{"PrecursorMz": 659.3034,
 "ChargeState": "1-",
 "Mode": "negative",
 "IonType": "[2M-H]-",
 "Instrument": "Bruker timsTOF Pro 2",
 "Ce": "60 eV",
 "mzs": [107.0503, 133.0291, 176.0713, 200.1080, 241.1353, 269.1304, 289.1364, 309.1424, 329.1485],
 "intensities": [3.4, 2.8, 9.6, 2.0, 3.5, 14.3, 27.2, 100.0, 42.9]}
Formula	C16H21F3N2O2
Smiles	CC1CN(CC(F)(F)F)CCN(C(=O)Cc2cccc(O)c2)C1
Name	2-(3-hydroxyphenyl)-1-[6-methyl-4-(2,2,2-trifluoroethyl)-1,4-diazepan-1-yl]ethan-1-one
